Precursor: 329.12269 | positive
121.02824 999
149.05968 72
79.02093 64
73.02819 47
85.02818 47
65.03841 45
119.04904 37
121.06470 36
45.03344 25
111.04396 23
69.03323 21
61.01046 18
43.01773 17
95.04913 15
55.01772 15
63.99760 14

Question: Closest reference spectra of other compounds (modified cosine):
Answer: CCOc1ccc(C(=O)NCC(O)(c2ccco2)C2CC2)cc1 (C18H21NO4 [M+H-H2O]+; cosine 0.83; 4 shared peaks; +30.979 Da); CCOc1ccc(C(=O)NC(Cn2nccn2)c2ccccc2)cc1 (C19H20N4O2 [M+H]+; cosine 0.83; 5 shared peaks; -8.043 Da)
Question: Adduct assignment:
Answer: [M+H]+
Question: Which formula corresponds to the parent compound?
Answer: C15H20O8
Question: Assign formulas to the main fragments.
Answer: 149.05968 C9H9O2+, 121.02824 C7H5O2+, 85.02818 C4H5O2+, 73.02819 C3H5O2+, 65.03841 C5H5+
Question: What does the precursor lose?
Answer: C6H12O6 (a hexose) to 149.05968
Question: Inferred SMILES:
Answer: OCC1OC(OCCC(=O)c2ccc(O)cc2)C(O)C(O)C1O
Question: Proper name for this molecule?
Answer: 1-(4-hydroxyphenyl)-3-[(2R,3R,4S,5S,6R)-3,4,5-trihydroxy-6-(hydroxymethyl)oxan-2-yl]oxypropan-1-one
Question: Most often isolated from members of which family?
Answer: Pinaceae
Question: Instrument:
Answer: Orbitrap ID-X
Question: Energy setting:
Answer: NCE 60%
